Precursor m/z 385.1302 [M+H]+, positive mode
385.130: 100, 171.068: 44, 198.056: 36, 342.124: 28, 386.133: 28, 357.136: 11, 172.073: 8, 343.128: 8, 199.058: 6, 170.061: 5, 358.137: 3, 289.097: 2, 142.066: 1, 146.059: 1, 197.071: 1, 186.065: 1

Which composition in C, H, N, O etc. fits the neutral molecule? C22H16N4O3. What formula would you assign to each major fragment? 357.136 C21H17N4O2+; 198.056 C12H8NO2+; 170.061 C11H8NO+. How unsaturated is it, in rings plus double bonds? 17. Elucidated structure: O=C(Nc1ccc(Oc2ncccn2)cc1)c1ccc(Oc2ccncc2)cc1. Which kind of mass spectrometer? Bruker timsTOF Pro 2. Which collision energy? 40 eV. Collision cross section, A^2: 209.8.
